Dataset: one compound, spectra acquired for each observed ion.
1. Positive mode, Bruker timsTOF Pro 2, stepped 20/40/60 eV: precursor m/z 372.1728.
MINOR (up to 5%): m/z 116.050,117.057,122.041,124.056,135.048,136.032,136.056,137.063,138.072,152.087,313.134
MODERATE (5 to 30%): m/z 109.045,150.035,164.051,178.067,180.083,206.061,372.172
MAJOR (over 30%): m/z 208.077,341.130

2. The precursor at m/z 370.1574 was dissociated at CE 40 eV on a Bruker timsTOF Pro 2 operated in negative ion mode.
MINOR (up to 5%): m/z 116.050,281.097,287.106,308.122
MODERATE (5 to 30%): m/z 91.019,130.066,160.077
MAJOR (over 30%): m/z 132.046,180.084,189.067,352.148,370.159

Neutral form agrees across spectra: 371.1655 from 372.1728 as [M+H]+, 371.1647 from 370.1574 as [M-H]-.
formula: C20H22FN3O3
fragments: from the [M+H]+ precursor, 341.130 C19H18FN2O3+, 208.077 C11H11FNO2+, 206.061 C11H9FNO2+, 180.083 C10H11FNO+, 109.045 C7H6F+
smiles: CNC(=O)c1ccc(C)c(NC(=O)c2ccc(N3CCOCC3)c(F)c2)c1
